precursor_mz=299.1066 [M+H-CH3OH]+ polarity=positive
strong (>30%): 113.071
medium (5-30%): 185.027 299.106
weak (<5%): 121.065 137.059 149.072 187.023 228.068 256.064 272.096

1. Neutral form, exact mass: 330.1249
2. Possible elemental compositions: C14H22N2O5S (+1.8 ppm), C12H25ClFN2O3P (-6.0 ppm), C18H14N6O (+8.0 ppm); 64 CHNOPSFCl formulas within 10 ppm
3. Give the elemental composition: C14H22N2O5S
4. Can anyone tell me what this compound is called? 2-[N-(2-methoxyethyl)-4-methoxy-3-methylbenzenesulfonamido]propanamide
5. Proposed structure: COCCN(C(C)C(N)=O)S(=O)(=O)c1ccc(OC)c(C)c1
6. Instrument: Bruker timsTOF Pro 2
7. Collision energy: 20 eV
8. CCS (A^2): 169.4
